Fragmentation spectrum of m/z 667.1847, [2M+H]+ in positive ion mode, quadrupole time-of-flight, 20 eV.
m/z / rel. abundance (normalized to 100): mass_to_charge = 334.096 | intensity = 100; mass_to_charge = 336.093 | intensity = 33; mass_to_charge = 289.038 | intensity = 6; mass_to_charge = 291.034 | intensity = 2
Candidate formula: C16H16ClN3O3
Which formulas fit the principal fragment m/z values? 334.096 C16H17ClN3O3+, 289.038 C14H10ClN2O3+
SMILES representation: CCNC(=O)c1cc(Cl)ccc1NC(=O)c1ccn(C)c(=O)c1
